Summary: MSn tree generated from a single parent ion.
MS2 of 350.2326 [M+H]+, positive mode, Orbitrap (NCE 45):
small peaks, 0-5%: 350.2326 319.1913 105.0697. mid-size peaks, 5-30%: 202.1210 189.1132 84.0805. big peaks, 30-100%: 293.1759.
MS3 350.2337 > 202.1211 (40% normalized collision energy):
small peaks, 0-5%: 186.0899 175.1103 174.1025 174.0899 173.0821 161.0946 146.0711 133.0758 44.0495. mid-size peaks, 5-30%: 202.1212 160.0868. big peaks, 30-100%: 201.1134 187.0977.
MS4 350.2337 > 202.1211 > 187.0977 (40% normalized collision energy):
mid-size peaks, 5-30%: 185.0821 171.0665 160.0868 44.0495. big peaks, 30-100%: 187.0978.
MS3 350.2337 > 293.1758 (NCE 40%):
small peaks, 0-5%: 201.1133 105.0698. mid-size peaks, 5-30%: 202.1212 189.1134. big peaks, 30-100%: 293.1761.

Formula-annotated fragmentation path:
C21H28N5+ -(C10H14N)-> C11H14N4+ -(CH3)-> C10H11N4+
C21H28N5+ -(C3H7N)-> C18H21N4+
1. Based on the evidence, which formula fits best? C21H27N5
2. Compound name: 5,6-dimethyl-4-(4-methyl-1-piperazinyl)-7-(2-phenylethyl)-7H-pyrrolo[2,3-d]pyrimidine
3. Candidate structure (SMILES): c1cccc(CCn2c(C)c(C)c3c(N4CCN(C)CC4)ncnc32)c1
